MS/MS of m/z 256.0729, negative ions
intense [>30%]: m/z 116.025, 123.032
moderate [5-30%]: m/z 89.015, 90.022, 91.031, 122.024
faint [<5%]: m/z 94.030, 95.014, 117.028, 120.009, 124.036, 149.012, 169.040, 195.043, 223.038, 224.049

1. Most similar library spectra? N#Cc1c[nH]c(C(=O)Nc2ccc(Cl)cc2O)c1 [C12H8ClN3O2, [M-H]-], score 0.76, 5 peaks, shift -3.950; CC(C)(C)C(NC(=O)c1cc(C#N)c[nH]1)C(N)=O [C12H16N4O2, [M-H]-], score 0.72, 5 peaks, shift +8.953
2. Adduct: [M-H]-
3. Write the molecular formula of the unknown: C13H11N3O3
4. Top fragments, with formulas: 123.032 C6H5NO2-; 116.025 C6H2N3-; 91.031 C5H3N2-
5. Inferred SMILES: COc1ccc(O)c(NC(=O)c2cc(C#N)c[nH]2)c1
6. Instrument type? Bruker timsTOF Pro 2
7. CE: 60 eV
8. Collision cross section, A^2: 157.1
